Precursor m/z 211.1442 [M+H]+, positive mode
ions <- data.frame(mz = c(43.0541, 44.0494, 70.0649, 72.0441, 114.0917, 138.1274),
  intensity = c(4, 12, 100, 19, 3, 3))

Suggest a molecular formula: C11H18N2O2
Which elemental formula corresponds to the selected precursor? C11H19N2O2+
Any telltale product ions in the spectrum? 70.0649 = pyrrolinium (proline/pyrrolidine immonium)
Best-matching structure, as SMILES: CC(C)CC1NC(=O)C2CCCN2C1=O
Natural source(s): Streptomyces xiamenensis, Aspergillus fumigatus and 18 more
Instrument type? Orbitrap ID-X
Which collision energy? NCE 60
